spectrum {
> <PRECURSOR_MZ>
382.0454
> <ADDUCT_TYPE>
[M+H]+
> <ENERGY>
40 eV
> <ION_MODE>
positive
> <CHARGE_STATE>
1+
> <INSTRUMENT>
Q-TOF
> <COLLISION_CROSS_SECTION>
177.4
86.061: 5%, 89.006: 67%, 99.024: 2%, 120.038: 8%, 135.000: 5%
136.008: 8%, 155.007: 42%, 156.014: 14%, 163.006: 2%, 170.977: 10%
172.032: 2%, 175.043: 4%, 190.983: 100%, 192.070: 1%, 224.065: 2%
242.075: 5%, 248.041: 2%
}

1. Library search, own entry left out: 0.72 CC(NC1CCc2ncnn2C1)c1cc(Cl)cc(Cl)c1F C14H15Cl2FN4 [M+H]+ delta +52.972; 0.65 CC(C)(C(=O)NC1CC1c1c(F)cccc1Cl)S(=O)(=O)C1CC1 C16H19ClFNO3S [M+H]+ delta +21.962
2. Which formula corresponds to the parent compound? C15H18Cl2FNO3S
3. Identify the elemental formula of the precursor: C15H19Cl2FNO3S+
4. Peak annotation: 190.983 C8H6Cl2F+, 155.007 C8H5ClF+, 89.006 C3H5OS+
5. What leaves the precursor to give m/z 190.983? C7H13NO3S
6. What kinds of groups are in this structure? amide, sulfone, benzene ring, aryl fluoride, aryl chloride
7. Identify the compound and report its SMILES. CC(NC(=O)C(C)(C)S(=O)(=O)C1CC1)c1c(Cl)ccc(F)c1Cl
8. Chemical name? 2-(cyclopropanesulfonyl)-N-[1-(2,6-dichloro-3-fluorophenyl)ethyl]-2-methylpropanamide
